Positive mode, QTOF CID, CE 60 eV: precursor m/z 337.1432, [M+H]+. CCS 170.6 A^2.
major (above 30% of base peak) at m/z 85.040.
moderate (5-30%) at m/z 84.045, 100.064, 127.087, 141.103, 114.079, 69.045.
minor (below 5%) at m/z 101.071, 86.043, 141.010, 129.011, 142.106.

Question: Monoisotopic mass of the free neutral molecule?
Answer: 336.1353
Question: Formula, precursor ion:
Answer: C16H22ClN4O2+
Question: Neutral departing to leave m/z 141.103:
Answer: C9H9ClN2O
Question: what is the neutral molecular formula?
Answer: C16H21ClN4O2
Question: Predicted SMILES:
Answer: CC(Cn1ccnc1)NC(=O)NCC(C)Oc1ccccc1Cl
